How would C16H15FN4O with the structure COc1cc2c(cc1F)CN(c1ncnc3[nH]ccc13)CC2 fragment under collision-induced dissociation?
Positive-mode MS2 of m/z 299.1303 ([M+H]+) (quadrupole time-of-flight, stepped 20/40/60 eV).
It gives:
# MAJOR, >30%
147.0672, 299.1306 [C16H16FN4O+]
# MODERATE, 5-30%
93.0448, 118.0405 [C6H4N3+], 120.0561 [C6H6N3+], 284.1068 [C15H13FN4O+]
# MINOR, <5%
107.0481 [C7H7O+], 109.0452 [C7H6F+], 134.0575, 135.0650 [C6H7N4+], 165.0717 [C10H10FO+], 283.0983 [C15H12FN4O+]
CCS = 171.1
